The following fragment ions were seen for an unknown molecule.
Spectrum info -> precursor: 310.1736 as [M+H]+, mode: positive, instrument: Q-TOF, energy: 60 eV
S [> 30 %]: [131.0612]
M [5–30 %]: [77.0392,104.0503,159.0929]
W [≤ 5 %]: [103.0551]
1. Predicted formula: C16H21F2N3O
2. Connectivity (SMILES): CCn1nc(CN2CCC(O)(C(F)F)CC2)c2ccccc21
3. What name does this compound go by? 4-(difluoromethyl)-1-[(1-ethyl-1H-indazol-3-yl)methyl]piperidin-4-ol
